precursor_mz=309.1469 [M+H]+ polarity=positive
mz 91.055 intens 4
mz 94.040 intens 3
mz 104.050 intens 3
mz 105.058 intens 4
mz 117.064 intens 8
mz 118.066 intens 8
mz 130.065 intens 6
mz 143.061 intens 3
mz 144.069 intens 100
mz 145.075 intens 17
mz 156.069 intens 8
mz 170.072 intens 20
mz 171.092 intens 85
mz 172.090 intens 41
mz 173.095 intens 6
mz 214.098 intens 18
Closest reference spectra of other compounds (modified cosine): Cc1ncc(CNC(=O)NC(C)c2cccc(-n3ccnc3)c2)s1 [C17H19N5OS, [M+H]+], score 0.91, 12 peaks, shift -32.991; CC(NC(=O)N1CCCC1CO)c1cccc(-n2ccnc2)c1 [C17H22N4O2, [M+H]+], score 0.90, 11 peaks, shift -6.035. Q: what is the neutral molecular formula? C16H16N6O. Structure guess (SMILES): CC(NC(=O)c1nccnc1N)c1ccc(-n2ccnc2)cc1. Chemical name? 3-amino-N-{1-[4-(1H-imidazol-1-yl)phenyl]ethyl}pyrazine-2-carboxamide. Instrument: Bruker timsTOF Pro 2. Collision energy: 60 eV. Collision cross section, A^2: 184.6.
